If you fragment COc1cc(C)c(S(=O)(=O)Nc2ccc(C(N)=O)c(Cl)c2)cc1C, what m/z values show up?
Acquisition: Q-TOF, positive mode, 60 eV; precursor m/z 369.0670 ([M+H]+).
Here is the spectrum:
TALL (> 30 %): 152.9982; 125.9872; 91.0544; 135.0810; 103.0546; 105.0701; 125.0032; 77.0387; 121.0648; 79.0543
MEDIUM (5–30 %): 143.0143; 120.0576; 170.0247; 151.0755; 90.0338
CCS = 189.8
